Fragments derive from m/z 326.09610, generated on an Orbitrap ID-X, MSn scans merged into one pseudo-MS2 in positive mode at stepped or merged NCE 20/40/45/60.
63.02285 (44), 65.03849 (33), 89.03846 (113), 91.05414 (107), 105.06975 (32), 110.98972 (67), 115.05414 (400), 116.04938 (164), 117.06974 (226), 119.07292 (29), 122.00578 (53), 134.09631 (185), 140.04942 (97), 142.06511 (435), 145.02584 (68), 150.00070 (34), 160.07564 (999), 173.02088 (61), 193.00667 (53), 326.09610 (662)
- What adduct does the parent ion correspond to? [M+H]+
- What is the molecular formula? C17H15N3O2S
- Class-specific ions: 91.05414 = benzyl/tropylium
- Structure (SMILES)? c1cc(-c2nnc(CC(=O)N3CCc4ccccc4C3)o2)cs1
- Name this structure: 1-(1,2,3,4-TETRAHYDROISOQUINOLIN-2-YL)-2-[5-(THIOPHEN-3-YL)-1,3,4-OXADIAZOL-2-YL]ETHAN-1-ONE
